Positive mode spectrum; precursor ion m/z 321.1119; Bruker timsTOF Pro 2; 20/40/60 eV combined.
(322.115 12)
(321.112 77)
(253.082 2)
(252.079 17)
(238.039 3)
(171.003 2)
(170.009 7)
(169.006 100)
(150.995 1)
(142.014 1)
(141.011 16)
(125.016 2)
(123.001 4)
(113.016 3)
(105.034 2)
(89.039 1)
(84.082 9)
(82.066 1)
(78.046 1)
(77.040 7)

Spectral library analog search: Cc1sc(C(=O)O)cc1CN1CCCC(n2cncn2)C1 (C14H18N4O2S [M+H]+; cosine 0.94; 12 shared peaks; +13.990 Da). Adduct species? [M+H]+. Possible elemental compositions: C10H14F2N6O4 (+0.5 ppm), C15H17ClN4O2 (+1.9 ppm), C11H10F2N10 (-3.7 ppm), C18H21FS2 (-7.0 ppm); 69 CHNOPSFCl formulas within 10 ppm. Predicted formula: C15H17ClN4O2. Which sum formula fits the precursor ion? C15H18ClN4O2+. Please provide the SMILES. O=C(O)c1ccc(Cl)c(CN2CCCC(n3cncn3)C2)c1.
